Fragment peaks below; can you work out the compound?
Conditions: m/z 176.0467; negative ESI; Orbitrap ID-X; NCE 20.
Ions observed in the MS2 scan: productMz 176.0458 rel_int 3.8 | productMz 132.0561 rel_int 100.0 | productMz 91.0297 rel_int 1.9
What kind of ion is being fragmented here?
[M-H]-
neutral_monoisotopic_mass:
177.0538
Precursor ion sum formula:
C8H6N3O2-
What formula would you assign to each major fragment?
132.0561 C7H6N3-
Which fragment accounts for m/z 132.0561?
C7H6N3-
Losses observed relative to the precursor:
CO2 (carbon dioxide) to 132.0561
Which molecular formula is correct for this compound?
C8H7N3O2
Unsaturation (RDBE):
7
Which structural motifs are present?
carboxylic acid; pyridine
Molecular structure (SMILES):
Cc1nnc2ccc(C(=O)O)cn12
